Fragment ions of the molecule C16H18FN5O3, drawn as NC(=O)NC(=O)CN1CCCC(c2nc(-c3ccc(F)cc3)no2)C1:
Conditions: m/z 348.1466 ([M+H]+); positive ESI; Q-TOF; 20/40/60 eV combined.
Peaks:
95.030 7
96.082 11
124.077 23
139.088 9
149.052 63
152.072 4
163.031 3
167.082 23
217.078 5
260.120 63
305.142 16
331.121 100
348.147 10
